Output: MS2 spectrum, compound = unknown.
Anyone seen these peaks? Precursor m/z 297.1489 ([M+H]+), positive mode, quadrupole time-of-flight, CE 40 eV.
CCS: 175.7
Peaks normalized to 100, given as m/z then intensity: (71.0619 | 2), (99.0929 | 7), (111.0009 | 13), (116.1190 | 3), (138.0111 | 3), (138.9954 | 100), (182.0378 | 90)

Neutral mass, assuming [M+H]+: 297.1489 - 1.0073 = 296.1416 Da.
Of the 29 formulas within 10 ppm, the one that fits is C14H21ClN4O (+4.2 ppm, RDBE 6).
Proposed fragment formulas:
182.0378 C9H9ClNO+, loss of C5H13N3
138.9954 C7H4ClO+, loss of C7H18N4
116.1190 C5H14N3+, loss of C9H8ClNO
111.0009 C6H4Cl+, loss of C8H18N4O
99.0929 C5H11N2+, loss of C9H11ClN2O
Matched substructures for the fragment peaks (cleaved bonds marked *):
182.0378 *CCNC(=O)c1ccc(Cl)cc1
138.9954 *C(=O)c1ccc(Cl)cc1
116.1190 *N=C(NCC)NCC
111.0009 *c1ccc(Cl)cc1
Match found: C14H21ClN4O / C(C)NC(=NCCNC(=O)c1ccc(Cl)cc1)NCC
